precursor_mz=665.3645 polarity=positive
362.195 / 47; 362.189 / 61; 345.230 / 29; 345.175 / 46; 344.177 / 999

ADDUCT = [2M+Na]+
NEUTRAL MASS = 321.1875
FORMULA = C17H27N3OS
FRAGMENTS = 344.177 C17H27N3NaOS+
INSTRUMENT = Bruker timsTOF Pro 2
COLLISION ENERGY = 40 eV
CCS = 266.4
